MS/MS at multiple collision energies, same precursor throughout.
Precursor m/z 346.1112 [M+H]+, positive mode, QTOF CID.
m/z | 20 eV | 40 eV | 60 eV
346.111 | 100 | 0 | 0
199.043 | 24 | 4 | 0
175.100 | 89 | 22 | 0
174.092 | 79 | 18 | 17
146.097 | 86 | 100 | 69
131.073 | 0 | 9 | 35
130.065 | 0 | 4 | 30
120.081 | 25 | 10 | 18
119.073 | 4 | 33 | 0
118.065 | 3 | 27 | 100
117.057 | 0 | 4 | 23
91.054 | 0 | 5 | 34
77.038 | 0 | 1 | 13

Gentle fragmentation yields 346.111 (C18H20NO4S+) as the main ion, while stronger fragmentation makes 118.065 (C8H8N+) the main ion.
Which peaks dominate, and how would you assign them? 199.043 C9H11O3S+; 175.100 C11H13NO+; 174.092 C11H12NO+; 146.097 C10H12N+; 131.073 C9H9N+; 130.065 C9H8N+; 120.081 C8H10N+; 119.073 C8H9N+
What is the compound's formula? C18H19NO4S
Give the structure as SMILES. CC(Oc1ccc(S(C)(=O)=O)cc1)C(=O)N1CCc2ccccc21
Proper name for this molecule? 1-(2,3-dihydro-1H-indol-1-yl)-2-(4-methanesulfonylphenoxy)propan-1-one
